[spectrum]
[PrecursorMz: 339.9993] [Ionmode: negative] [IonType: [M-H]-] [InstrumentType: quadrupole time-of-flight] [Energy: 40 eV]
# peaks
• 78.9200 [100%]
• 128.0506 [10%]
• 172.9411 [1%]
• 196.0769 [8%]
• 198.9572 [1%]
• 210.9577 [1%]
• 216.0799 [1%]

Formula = C14H13BrFNO3
Precursor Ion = C14H12BrFNO3-
Fragments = 196.0769 C13H10NO-, 128.0506 C9H6N-, 78.9200 Br-
Groups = carboxylic acid, amide, benzene ring, aryl fluoride, aryl bromide
Smiles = C(=O)(O)C1CC1C(=O)N1CCc2c(ccc(Br)c2F)C1
